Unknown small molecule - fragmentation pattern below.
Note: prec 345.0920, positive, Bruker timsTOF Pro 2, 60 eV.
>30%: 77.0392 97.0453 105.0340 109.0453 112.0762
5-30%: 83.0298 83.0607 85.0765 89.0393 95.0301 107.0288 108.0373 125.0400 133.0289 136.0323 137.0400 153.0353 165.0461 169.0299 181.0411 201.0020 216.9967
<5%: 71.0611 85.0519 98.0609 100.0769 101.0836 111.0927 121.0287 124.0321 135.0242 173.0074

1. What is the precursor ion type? [M+H]+
2. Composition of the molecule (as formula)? C14H17FN2O5S
3. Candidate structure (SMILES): Cc1cc(C(=O)O)c(F)c(S(=O)(=O)N2CCC(=O)N(C)CC2)c1
4. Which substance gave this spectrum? 2-fluoro-5-methyl-3-[(4-methyl-5-oxo-1,4-diazepan-1-yl)sulfonyl]benzoic acid
